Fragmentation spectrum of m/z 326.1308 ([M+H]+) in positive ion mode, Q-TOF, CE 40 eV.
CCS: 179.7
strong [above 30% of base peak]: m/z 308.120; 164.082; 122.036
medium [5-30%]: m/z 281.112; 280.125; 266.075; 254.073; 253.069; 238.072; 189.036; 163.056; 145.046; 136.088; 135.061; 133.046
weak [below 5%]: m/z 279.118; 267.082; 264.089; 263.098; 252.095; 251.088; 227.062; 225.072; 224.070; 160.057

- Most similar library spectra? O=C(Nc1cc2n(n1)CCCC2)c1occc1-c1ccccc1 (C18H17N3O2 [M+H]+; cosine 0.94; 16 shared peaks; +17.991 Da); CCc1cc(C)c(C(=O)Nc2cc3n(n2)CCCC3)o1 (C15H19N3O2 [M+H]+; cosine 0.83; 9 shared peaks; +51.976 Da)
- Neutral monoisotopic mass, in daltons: 325.1227
- Which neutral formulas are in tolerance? C18H16FN3O2 (+2.7 ppm), C15H20ClF4N (+4.6 ppm), C23H16FN (-9.7 ppm); 48 CHNOPSFCl formulas within 10 ppm
- Give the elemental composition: C18H16FN3O2
- Which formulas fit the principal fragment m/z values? 308.120 C18H15FN3O+, 254.073 C14H9FN3O+, 189.036 C11H6FO2+
- Structure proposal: O=C(Nc1cc2n(n1)CCCC2)c1occc1-c1ccc(F)cc1
